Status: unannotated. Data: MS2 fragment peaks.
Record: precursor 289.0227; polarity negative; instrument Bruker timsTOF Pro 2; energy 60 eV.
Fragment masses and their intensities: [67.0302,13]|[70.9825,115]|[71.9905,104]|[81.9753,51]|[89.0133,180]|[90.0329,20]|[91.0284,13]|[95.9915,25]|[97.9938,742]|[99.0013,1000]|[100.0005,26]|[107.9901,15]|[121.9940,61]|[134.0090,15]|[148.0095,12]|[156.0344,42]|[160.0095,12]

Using [M-H]-, the arithmetic 289.0227 + 1.0073 gives 290.0300 Da for M.
Formula: C12H10N4OS2, +1.3 ppm, RDBE 10 (one of 66 candidates at 10 ppm).
How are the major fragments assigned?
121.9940 C5H2N2S-, loss of C7H7N2OS
99.0013 C3H3N2S-, loss of C9H6N2OS
97.9938 C3H2N2S-, loss of C9H7N2OS
81.9753 C3NS-, loss of C9H9N3OS
Annotation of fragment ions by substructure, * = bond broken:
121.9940 *N(*)c1sccc1C#N
99.0013 *Sc1ncc[nH]1
97.9938 *Sc1ncc[nH]1
The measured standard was 2-[3-(1H-imidazol-2-ylsulfanyl)-2-oxopyrrolidin-1-yl]thiophene-3-carbonitrile (C12H10N4OS2), SMILES c1csc(N2CCC(Sc3ncc[nH]3)C2=O)c1C#N.
